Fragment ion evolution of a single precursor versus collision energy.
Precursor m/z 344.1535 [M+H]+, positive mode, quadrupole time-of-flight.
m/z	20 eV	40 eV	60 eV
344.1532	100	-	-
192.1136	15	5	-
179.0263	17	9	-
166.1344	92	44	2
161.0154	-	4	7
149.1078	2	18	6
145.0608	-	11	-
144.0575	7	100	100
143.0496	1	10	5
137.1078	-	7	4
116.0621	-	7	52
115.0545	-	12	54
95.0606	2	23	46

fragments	192.1136 C10H14N3O+; 179.0263 C10H8ClO+; 166.1344 C9H16N3+; 149.1078 C9H13N2+; 116.0621 C9H8+; 115.0545 C9H7+; 95.0606 C5H7N2+
formula	C19H22ClN3O
smiles	Cn1cc(CC2CCN(C(=O)C3CC3c3ccc(Cl)cc3)C2)cn1
